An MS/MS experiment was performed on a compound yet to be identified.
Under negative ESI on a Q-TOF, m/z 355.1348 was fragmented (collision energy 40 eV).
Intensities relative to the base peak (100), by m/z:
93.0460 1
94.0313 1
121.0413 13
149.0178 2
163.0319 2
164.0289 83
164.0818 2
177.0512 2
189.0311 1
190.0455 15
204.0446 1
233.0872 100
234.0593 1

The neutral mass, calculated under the [M-H]- assumption, is 355.1348 + 1.0073 = 356.1421 Da.
80 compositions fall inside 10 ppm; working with C17H20N6OS (+0.4 ppm; RDBE 11).
Identify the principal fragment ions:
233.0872 C11H13N4S-, loss of C6H6N2O
190.0455 C9H8N3S-, loss of C8H11N3O
164.0289 C7H6N3S-, loss of C10H13N3O
121.0413 C6H5N2O-, loss of C11H14N4S
Assign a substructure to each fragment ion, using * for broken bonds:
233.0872 *N1CCN(c2ncnc3sc(C)cc23)CC1
164.0289 *N(*)c1ncnc2sc(C)cc12
121.0413 *C(=O)CCc1c[nH]cn1
Solution: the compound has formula C17H20N6OS and SMILES Cc1cc2c(N3CCN(C(=O)CCc4c[nH]cn4)CC3)ncnc2s1.
